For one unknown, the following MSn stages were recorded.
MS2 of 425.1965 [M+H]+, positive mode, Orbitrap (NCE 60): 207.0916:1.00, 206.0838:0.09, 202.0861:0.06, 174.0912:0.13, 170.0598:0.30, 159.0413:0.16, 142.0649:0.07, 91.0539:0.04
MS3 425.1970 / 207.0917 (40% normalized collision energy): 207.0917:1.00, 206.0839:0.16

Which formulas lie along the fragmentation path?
C26H25N4O2+, minus C12H14N2O2 gives C14H11N2+
- Composition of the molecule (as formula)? C26H24N4O2
- SMILES: COCCn1c(C(=O)NC(c2ccccc2)c2nc3ccccc3[nH]2)cc2ccccc21
